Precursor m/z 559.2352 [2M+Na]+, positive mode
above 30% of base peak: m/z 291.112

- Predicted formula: C13H17FN2O3
- Which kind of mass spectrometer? Bruker timsTOF Pro 2
- Which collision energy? stepped 20/40/60 eV
- Collision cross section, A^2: 228.8
